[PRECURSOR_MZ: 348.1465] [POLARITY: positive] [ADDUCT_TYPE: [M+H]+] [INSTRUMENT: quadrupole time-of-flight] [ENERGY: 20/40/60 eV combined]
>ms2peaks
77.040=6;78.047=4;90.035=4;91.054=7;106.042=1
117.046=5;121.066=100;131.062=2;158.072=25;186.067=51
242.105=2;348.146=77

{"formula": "C19H17N5O2", "smiles": "COc1ccc(Cc2noc(-c3ccc(-c4nnc(C)[nH]4)cc3)n2)cc1"}
